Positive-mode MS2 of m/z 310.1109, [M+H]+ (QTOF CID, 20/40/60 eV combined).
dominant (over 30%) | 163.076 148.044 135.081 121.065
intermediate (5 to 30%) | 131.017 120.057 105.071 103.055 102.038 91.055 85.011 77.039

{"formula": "C15H19NO4S", "fragments": "163.076 C10H11O2+, 148.044 C5H10NO2S+, 135.081 C9H11O+, 121.065 C8H9O+, 105.071 C8H9+", "smiles": "c1(CCC(=O)NC2(C(=O)O)CCSC2)cccc(OC)c1"}
